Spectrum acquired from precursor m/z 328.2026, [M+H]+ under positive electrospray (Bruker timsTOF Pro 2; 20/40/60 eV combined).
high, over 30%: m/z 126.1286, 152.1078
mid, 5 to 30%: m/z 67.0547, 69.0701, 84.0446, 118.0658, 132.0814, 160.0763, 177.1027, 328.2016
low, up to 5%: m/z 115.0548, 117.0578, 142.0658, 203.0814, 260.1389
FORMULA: C19H25N3O2
RDBE: 9
NAME: 3-cyclopentyl-3-cyclopropyl-1-[(2-oxo-1,2,3,4-tetrahydroquinolin-4-yl)methyl]urea
SMILES: N1C(=O)CC(CNC(=O)N(C2CCCC2)C2CC2)c2ccccc21
